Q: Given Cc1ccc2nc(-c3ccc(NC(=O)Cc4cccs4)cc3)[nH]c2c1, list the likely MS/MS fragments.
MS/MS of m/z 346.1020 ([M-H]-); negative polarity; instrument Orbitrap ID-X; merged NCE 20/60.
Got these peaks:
346.1018 100
221.0952 92
248.0823 23
222.1030 9
128.0313 3
97.0112 3
194.0840 2
